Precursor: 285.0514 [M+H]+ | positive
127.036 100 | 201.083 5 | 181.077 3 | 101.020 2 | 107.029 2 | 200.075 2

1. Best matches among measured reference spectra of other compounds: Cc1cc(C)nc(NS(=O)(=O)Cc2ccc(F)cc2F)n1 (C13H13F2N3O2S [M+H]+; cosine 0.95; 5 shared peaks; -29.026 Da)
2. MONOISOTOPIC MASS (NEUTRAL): 284.0431
3. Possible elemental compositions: C10H4F4N6 (+2.7 ppm), C14H8N2O5 (+2.8 ppm), C12H10F2N2O2S (+3.6 ppm), C13H13ClO5 (-3.6 ppm); 52 CHNOPSFCl formulas within 10 ppm
4. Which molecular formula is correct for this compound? C12H10F2N2O2S
5. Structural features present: sulfonamide; benzene ring; pyridine; aryl fluoride
6. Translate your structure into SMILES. O=S(=O)(Cc1ccc(F)cc1F)Nc1ccccn1
7. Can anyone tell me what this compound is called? 1-(2,4-difluorophenyl)-N-(pyridin-2-yl)methanesulfonamide
8. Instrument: Bruker timsTOF Pro 2
9. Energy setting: 40 eV
10. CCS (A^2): 152.6
